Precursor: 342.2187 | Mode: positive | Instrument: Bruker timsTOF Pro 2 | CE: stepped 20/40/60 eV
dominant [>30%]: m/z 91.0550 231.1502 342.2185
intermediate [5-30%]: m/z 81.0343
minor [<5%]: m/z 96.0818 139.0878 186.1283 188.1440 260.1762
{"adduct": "[M+H]+", "formula": "C20H27N3O2", "precursor_ion": "C20H28N3O2+", "diagnostic_ions": "91.0550 = benzyl/tropylium", "smiles": "CN(Cc1ccco1)C(=O)NCC1CCN(Cc2ccccc2)CC1"}
